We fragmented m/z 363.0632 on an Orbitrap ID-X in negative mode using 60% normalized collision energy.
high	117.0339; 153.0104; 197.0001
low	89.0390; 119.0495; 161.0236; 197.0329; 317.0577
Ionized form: [M+HCOO]-
Write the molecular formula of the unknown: C17H15ClO4
Translate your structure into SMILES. O=C(C=Cc1ccc(Cl)c(O)c1)OCCc1cccc(O)c1
